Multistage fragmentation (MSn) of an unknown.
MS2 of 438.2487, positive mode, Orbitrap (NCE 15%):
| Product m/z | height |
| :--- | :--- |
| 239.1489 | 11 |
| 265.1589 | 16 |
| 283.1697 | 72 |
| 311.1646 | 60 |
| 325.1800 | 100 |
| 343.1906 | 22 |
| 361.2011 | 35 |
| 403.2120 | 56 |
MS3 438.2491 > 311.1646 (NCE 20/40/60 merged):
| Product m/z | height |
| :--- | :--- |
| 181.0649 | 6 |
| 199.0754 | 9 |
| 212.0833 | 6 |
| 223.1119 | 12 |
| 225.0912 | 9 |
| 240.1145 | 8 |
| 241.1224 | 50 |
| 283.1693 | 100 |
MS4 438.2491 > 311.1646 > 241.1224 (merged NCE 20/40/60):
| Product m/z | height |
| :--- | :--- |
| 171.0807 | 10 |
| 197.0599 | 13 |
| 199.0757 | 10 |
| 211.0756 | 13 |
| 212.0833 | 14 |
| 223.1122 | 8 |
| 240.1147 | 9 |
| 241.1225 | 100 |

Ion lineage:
C23H36NO7+ -(C3H13NO4)-> C20H23O3+ -(C4H6O)-> C16H17O2+
Adduct: [M+NH4]+
Formula: C23H32O7
Class: Lipids and lipid-like molecules > Prenol lipids > Diterpenoids
Smiles: c1(C(C)C)cc2c(cc1O)C1(C)C(O)CCC(C)(C(=O)OC)C1C(OC(C)=O)C2O
